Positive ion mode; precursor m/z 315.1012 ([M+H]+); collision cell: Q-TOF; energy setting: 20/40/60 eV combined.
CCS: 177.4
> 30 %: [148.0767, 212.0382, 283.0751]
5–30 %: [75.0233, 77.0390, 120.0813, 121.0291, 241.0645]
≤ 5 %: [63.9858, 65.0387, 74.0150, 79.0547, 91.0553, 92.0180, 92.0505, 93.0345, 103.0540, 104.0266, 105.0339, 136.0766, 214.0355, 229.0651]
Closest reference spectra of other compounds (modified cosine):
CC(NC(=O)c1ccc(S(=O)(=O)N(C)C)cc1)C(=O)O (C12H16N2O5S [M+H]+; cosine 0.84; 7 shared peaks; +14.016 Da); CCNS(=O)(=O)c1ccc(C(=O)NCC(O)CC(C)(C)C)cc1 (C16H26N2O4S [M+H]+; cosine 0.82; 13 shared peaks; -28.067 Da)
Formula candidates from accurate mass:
C19H16F2S (-0.5 ppm), C13H15F5O3 (-0.7 ppm), C13H18N2O5S (+0.9 ppm), C14H20ClN2O2P (-3.7 ppm), C19H13F3O (+6.6 ppm); 63 CHNOPSFCl formulas within 10 ppm
Which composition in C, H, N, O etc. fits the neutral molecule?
C13H18N2O5S
What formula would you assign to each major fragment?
283.0751 C12H15N2O4S+; 212.0382 C9H10NO3S+; 148.0767 C9H10NO+; 120.0813 C8H10N+; 77.0390 C6H5+
Which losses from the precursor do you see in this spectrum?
CH4O (methanol) to 283.0751
Which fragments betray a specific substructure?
105.0339 = benzoyl, 77.0390 = phenyl
What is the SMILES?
CCNS(=O)(=O)c1ccc(C(=O)NCCC(=O)OC)cc1
Compound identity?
methyl 3-{[4-(ethylsulfamoyl)phenyl]formamido}propanoate
